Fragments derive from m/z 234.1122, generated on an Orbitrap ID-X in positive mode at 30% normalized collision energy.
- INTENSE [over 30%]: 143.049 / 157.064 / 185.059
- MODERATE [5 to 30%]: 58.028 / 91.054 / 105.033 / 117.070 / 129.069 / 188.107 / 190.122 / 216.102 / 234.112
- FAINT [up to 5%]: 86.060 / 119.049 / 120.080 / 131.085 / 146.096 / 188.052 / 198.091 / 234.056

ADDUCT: [M+H]+
NEUTRAL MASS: 233.1052
PRECURSOR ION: C13H16NO3+
FRAGMENTS: 216.102 C13H14NO2+, 188.107 C12H14NO+, 185.059 C12H9O2+, 157.064 C11H9O+, 143.049 C10H7O+, 117.070 C9H9+, 91.054 C7H7+, 58.028 C2H4NO+
NEUTRAL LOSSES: H2O (water) to 216.102; CH2O2 (formic acid (or H2O + CO)) to 188.107
DIAGNOSTIC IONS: 91.054 = benzyl/tropylium
FORMULA: C13H15NO3
RDBE: 7
CLASS: Organoheterocyclic compounds / Piperidines
GROUPS: carboxylic acid, lactam, benzene ring
SMILES: CN1C(=O)CCC(C(=O)O)C1c1ccccc1
